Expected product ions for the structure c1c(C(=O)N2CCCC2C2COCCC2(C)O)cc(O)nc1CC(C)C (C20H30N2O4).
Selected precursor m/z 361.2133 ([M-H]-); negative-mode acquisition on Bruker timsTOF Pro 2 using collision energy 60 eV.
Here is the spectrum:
107.039 14
108.046 30
122.097 99
134.061 10
149.083 32
150.093 100
193.099 6
205.098 25
217.098 6
231.113 6
245.129 9
273.161 39
